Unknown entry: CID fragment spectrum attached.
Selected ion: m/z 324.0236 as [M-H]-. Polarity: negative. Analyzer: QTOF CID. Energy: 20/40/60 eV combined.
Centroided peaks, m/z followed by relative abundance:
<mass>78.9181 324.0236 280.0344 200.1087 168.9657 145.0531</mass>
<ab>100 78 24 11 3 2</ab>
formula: C14H16BrNO3
smiles: Cc1ccc(Br)cc1C(=O)NC(CC1CC1)C(=O)O
